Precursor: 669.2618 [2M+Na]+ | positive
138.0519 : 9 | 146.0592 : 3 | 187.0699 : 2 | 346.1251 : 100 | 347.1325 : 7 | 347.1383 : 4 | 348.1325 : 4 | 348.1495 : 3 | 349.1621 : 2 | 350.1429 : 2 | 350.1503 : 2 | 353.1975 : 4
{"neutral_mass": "323.1369", "formula": "C16H21NO6", "fragments": "346.1251 C16H21NNaO6+; 146.0592 C9H8NO+; 138.0519 C5H9NNaO2+", "smiles": "COc1ccc(C(CC(=O)O)NC(=O)C2CCCO2)cc1OC", "instrument": "Bruker timsTOF Pro 2", "collision_energy": "40 eV", "ccs": "263.4"}
